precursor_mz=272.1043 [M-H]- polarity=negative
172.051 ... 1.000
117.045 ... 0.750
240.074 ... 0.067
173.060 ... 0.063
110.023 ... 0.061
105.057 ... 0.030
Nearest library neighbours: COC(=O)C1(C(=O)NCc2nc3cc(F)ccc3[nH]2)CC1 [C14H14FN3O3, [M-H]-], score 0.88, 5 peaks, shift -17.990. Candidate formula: C14H15N3O3. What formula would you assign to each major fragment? 172.051 C9H6N3O-, 117.045 C7H5N2-, 110.023 C5H4NO2-. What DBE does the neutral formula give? 9. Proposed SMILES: COC(=O)C1(C(=O)NCc2nc3ccccc3[nH]2)CC1. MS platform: Bruker timsTOF Pro 2. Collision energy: 40 eV. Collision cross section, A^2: 165.3.
